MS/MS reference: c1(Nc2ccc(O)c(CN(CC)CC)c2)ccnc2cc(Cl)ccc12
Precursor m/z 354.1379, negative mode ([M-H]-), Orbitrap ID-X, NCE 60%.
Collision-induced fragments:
+++ (> 30 %): m/z 93.035,244.065,245.073,246.081,281.050
++ (5–30 %): m/z 69.021,173.036,217.078,232.064,238.030,239.039,263.084,266.026,279.033,280.041
